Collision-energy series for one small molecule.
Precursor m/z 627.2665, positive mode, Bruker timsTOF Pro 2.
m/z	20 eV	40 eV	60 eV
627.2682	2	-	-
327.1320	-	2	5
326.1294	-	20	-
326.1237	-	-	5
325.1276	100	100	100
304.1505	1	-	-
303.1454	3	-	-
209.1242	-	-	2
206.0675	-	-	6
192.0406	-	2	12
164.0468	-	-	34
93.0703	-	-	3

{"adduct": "[2M+Na]+", "fragments": "325.1276 C15H18N4NaO3+, 192.0406 C8H6N3O3+", "formula": "C15H18N4O3", "smiles": "C#CC(CC)(CC)NC(=O)Cn1c(=O)c(C#N)cn(C)c1=O", "name": "2-(5-cyano-3-methyl-2,6-dioxo-1,2,3,6-tetrahydropyrimidin-1-yl)-N-(3-ethylpent-1-yn-3-yl)acetamide"}
